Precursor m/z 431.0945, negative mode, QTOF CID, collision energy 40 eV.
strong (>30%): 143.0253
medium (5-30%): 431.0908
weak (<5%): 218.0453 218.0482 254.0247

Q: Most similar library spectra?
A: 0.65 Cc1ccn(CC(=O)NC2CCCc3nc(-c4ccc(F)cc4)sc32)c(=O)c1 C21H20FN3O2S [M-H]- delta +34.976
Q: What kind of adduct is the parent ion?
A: [M-H]-
Q: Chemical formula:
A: C20H21ClN4O3S
Q: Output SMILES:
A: c1cc(S(=O)(=O)N2CCN(CC)CC2)cc(C(=O)Nc2cccc(C#N)c2)c1Cl
